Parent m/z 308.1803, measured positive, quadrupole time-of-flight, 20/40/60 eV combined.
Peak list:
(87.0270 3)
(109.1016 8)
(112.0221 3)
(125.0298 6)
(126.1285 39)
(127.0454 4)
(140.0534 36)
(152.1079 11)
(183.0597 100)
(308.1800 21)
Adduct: [M+H]+
Precursor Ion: C16H26N3OS+
Fragments: 183.0597 C8H11N2OS+; 140.0534 C7H10NS+; 126.1285 C8H16N+
Formula: C16H25N3OS
Smiles: n1cc(CC)sc1CCNC(=O)N1CCC2CCCCC21
Name: N-[2-(5-ethyl-1,3-thiazol-2-yl)ethyl]-octahydro-1H-indole-1-carboxamide
